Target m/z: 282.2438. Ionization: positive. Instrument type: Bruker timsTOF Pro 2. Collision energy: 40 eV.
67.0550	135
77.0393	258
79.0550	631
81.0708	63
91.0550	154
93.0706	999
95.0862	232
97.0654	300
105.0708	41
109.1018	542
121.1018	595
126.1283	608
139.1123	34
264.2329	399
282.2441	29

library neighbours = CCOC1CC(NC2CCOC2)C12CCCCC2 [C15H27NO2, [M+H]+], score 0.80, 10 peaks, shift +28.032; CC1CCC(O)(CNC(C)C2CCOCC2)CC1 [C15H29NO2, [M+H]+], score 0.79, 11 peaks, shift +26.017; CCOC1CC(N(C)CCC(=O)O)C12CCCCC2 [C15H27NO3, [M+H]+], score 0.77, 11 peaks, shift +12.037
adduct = [M+H]+
neutral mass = 281.2355
formula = C17H31NO2
fragments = 126.1283 C8H16N+, 93.0706 C7H9+, 79.0550 C6H7+
smiles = CC1CCC(O)(CNC2CCC3(CCCO3)CC2)CC1
